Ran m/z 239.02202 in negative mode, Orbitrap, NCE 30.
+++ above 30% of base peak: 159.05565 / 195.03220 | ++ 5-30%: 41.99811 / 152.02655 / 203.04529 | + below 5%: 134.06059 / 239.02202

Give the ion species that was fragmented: [M-H]-. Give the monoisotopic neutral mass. 240.0302. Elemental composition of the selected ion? C10H8ClN2O3-. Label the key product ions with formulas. 195.03220 C9H8ClN2O-; 159.05565 C9H7N2O-; 41.99811 CNO-. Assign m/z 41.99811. CNO-. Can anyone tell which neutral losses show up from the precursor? CO2 (carbon dioxide) to 195.03220. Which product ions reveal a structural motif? 41.99811 = cyanate. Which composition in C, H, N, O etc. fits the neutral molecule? C10H9ClN2O3. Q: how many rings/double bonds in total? 7. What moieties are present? carboxylic acid; urea; benzene ring; aryl chloride. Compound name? 4-chloro-3-(2-oxoimidazolidin-1-yl)benzoic acid. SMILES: O=C(O)c1ccc(Cl)c(N2CCNC2=O)c1.
